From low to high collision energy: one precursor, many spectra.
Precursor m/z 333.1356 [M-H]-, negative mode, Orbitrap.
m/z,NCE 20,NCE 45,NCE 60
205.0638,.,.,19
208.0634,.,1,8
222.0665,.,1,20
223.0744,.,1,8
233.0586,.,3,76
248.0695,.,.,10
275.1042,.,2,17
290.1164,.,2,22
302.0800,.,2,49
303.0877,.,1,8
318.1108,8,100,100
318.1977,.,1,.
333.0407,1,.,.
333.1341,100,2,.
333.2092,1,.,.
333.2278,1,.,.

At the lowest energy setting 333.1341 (C19H17N4O2-) is the base peak; at the highest, 318.1108 (C18H14N4O2-) is.
Which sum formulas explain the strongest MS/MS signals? 318.1108 C18H14N4O2-, 302.0800 C17H10N4O2-, 275.1042 C17H13N3O-, 205.0638 C13H7N3-. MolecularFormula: C19H18N4O2. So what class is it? Phenylbenzimidazoles. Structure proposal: c1cc(OC)ccc1-c1nc2ccc(C3=NNC(=O)CC3C)cc2[nH]1. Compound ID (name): pimobendan.
